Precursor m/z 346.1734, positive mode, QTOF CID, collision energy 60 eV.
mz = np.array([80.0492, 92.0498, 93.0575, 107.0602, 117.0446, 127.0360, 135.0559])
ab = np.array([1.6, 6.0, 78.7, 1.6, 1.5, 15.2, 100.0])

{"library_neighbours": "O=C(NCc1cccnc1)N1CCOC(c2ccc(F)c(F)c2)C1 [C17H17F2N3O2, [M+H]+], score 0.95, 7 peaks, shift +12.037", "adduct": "[M+H]+", "formula": "C19H21F2N3O", "smiles": "O=C(NCc1cccnc1)N(Cc1cc(F)ccc1F)C1CCCC1"}
